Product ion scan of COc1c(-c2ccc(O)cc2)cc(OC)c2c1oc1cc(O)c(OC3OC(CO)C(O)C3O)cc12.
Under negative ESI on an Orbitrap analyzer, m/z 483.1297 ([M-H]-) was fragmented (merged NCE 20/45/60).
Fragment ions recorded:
-----
1) 483.128:44 C25H23O10-
2) 351.085:21 C20H15O6-
3) 350.077:12 C20H14O6-
4) 336.062:20 C19H12O6-
5) 335.054:46 C19H11O6-
6) 321.038:100 C18H9O6-
7) 320.031:88
8) 292.036:14 C17H8O5-
-----
